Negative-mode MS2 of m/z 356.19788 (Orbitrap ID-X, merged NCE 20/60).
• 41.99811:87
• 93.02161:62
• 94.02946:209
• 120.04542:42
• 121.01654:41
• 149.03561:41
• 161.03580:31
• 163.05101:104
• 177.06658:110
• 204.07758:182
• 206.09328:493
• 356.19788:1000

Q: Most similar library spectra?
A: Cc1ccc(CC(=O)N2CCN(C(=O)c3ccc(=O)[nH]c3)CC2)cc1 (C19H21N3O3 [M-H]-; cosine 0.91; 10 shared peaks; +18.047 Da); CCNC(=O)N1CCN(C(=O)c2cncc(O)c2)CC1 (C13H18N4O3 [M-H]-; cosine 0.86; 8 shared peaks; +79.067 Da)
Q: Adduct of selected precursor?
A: [M-H]-
Q: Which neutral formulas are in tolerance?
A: C20H27N3O3 (-0.2 ppm), C18H29F2N3S (+0.4 ppm), C12H29ClFN7O2 (-1.0 ppm), C12H31N5O5S (+1.6 ppm); 20 CHNOPSFCl formulas within 5 ppm
Q: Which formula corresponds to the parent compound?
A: C20H27N3O3
Q: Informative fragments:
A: 41.99811 = cyanate
Q: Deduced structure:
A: O=C(c1ccc(=O)[nH]c1)N1CCN(C(=O)C2CC2C2CCCCC2)CC1
